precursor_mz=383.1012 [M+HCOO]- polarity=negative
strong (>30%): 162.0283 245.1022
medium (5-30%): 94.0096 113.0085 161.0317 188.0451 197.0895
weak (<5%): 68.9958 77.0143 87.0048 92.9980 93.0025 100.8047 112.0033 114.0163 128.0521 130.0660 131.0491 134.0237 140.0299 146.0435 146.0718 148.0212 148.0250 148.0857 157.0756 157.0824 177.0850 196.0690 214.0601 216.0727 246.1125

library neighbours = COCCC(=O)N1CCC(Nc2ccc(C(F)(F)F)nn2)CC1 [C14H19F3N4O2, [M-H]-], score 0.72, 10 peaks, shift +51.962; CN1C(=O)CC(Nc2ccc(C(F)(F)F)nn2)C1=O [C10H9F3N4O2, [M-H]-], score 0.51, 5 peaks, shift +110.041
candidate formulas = C12H17F3N4O2S (+1.7 ppm), C11H22ClF3N2O2S (-3.7 ppm), C14H15F5N2O2 (-7.0 ppm), C13H16FN6O2P (-7.8 ppm); 83 CHNOPSFCl formulas within 10 ppm
formula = C12H17F3N4O2S
smiles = CCS(=O)(=O)N1CCC(Nc2ccc(C(F)(F)F)nn2)CC1
instrument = Bruker timsTOF Pro 2
collision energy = 60 eV
ccs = 180.9
